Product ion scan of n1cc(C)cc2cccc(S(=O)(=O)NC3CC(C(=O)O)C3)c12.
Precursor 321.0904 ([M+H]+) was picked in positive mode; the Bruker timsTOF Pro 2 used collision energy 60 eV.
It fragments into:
89.0399	5
115.0554	100
116.0538	18
130.0654	2
140.0501	6
141.0572	6
142.0661	27
162.0380	2
CCS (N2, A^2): 169.5
